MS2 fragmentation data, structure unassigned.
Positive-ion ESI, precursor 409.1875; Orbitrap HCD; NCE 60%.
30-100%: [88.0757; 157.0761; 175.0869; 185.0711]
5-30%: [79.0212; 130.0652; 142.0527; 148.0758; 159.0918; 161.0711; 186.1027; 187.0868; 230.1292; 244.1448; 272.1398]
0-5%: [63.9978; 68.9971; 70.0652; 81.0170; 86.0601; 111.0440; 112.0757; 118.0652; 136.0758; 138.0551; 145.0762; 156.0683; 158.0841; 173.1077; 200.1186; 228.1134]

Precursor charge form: [M+H]+. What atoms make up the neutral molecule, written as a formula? C22H24N4O4. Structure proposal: Cc1cc(C(C)Nc2ccccc2C(=O)O)c2nc(N3CCOCC3)cc(=O)n2c1.
